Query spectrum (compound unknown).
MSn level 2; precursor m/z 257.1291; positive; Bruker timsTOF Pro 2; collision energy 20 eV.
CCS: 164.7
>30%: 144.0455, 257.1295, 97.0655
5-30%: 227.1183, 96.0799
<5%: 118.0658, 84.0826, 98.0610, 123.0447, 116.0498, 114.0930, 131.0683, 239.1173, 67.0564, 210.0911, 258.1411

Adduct [M+H-H2O]+ -> M = 257.1291 + 17.0033 = 274.1324 Da
A 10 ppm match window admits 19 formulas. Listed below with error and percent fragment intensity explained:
C7H20ClFN6O2 +1.3 ppm, 68%
C15H18N2O3 +2.4 ppm, 90%
C10H19ClN6O +5.5 ppm, 59%
C8H15FN8O2 +8.0 ppm, 89%
The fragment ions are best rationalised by C15H18N2O3 (delta +2.4 ppm, RDBE 8).
Key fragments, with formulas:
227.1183 C14H15N2O+, loss of formaldehyde (CH2O)
144.0455 C9H6NO+, loss of C6H11NO
123.0447 C7H7O2+, loss of C8H10N2
118.0658 C8H8N+, loss of C7H9NO2
98.0610 C5H8NO+, loss of C10H9NO
97.0655 C6H9O+, loss of C9H8N2O
96.0799 C6H10N+, loss of C9H7NO2
84.0826 C5H10N+, loss of C10H7NO2
Substructures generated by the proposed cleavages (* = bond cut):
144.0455 *C(=O)c1cc2ccccc2[nH]1
118.0658 *c1cc2ccccc2[nH]1
97.0655 *CC1(*)CCOCC1
Taken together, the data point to O=C(NCC1(O)CCOCC1)c1cc2ccccc2[nH]1 (C15H18N2O3).
